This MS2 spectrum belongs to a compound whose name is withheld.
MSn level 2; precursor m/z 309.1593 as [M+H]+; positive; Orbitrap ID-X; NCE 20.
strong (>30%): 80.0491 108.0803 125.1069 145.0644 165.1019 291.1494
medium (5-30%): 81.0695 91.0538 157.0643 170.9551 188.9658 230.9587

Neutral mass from [M+H]+: 309.1593 - 1.0073 = 308.1520 Da.
Mass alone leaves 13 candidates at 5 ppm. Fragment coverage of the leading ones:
C9H18F2N8O2 -0.2 ppm, 85%
C14H21ClN6 +1.3 ppm, 74%
C19H20N2O2 -1.5 ppm, 85%
C10H22FN6O2P -1.8 ppm, 78%
Coverage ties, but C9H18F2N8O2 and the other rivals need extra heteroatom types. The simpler C19H20N2O2 is right (-1.5 ppm; RDBE 11).
The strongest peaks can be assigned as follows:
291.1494 C19H19N2O+, loss of water (H2O)
165.1019 C9H13N2O+, loss of C10H8O
145.0644 C10H9O+, loss of C9H12N2O
125.1069 C7H13N2+, loss of C12H8O2
108.0803 C7H10N+, loss of C12H11NO2
91.0538 C7H7+, loss of C12H14N2O2
80.0491 C5H6N+, loss of C14H15NO2
Annotation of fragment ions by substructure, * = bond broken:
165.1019 *CC(=O)NN=CC1CC=CCC1
145.0644 *Oc1ccc2ccccc2c1
125.1069 *NN=CC1CC=CCC1
108.0803 *N=CC1CC=CCC1
Note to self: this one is O=C(COc1ccc2ccccc2c1)NN=CC1CC=CCC1, C19H20N2O2.
